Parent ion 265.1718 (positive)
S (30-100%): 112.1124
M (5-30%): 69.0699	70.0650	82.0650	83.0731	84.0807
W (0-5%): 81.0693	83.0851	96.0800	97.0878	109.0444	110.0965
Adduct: [M+H]+
Candidate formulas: C15H21FN2O (+2.8 ppm), C14H26ClFO (-4.2 ppm), C18H20N2 (+7.1 ppm), C10H24N4O2S (+9.6 ppm); 10 CHNOPSFCl formulas within 10 ppm
Molecular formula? C15H21FN2O
Annotate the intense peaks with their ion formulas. 112.1124 C7H14N+; 84.0807 C5H10N+; 83.0731 C5H9N+; 82.0650 C5H8N+; 69.0699 C5H9+
Structural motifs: amide, tertiary amine, benzene ring, piperidine, aryl fluoride
Proper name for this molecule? N-(5-fluoro-2-methylphenyl)-2-(3-methylpiperidin-1-yl)acetamide
Please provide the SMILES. Cc1ccc(F)cc1NC(=O)CN1CCCC(C)C1
MS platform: Bruker timsTOF Pro 2
Collision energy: 60 eV
Collision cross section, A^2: 164.7
